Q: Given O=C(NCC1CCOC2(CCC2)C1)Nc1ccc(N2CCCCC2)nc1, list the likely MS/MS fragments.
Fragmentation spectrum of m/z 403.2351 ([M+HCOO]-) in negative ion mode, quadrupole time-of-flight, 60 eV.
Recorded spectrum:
strong (>30%): 176.1192 133.0644
medium (5-30%): 107.0482
